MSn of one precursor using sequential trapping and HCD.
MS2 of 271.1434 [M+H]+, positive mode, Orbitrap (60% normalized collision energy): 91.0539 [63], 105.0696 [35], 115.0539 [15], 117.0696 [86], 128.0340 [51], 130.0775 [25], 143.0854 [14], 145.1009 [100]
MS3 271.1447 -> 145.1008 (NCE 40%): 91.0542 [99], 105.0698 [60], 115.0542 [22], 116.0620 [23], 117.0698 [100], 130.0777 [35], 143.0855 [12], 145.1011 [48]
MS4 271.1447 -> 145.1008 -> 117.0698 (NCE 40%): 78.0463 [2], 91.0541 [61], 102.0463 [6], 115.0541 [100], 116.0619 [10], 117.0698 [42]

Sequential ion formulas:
C16H19N2O2+ -(C5H6N2O2)-> C11H13+ -(C2H4)-> C9H9+
FORMULA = C16H18N2O2
SMILES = Cc1cc(C(=O)NC2(C)CCCc3ccccc32)no1
